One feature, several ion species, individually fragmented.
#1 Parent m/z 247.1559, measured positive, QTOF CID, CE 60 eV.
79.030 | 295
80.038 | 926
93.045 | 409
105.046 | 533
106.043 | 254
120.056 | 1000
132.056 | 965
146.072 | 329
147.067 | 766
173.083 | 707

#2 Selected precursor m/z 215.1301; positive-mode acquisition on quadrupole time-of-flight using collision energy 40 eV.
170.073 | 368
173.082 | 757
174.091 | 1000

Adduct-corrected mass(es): 246.1486 from 247.1559 as [M+H]+, 246.1490 from 215.1301 as [M+H-CH3OH]+.
{"formula": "C13H18N4O", "fragments": "from the [M+H-CH3OH]+ precursor, 174.091 C9H10N4+, 173.082 C9H9N4+, 170.073 C10H8N3+", "smiles": "C=CCN(CCOC)c1nccn2nc(C)cc12"}
